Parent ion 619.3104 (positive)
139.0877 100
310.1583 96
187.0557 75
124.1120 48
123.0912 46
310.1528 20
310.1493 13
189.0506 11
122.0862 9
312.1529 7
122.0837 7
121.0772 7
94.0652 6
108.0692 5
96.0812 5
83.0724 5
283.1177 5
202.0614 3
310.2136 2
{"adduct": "[2M+H]+", "formula": "C15H23N3O2S", "fragments": "310.1583 C15H24N3O2S+, 124.1120 C8H14N+, 123.0912 C7H11N2+, 122.0837 C7H10N2+, 121.0772 C7H9N2+", "rdbe": "6", "groups": "sulfonamide; pyridine; pyrrolidine", "smiles": "C1CC(C2CCCN2S(=O)(=O)c2ccc(N(C)C)nc2)C1", "instrument": "Bruker timsTOF Pro 2", "collision_energy": "60 eV", "ccs": "250.1"}
